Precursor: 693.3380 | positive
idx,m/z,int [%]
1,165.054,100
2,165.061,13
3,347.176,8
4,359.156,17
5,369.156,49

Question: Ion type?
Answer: [2M+H]+
Question: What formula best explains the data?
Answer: C17H22N4O4
Question: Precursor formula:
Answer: C34H45N8O8+
Question: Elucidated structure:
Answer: COc1ccc(C(=O)N(C)CC2OCCC2c2ncn[nH]2)cc1OC
Question: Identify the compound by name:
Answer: 3,4-dimethoxy-N-methyl-N-{[(2S,3S)-3-(1H-1,2,4-triazol-5-yl)oxolan-2-yl]methyl}benzamide
Question: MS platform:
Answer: Bruker timsTOF Pro 2
Question: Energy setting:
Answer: 60 eV
Question: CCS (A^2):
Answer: 256.5
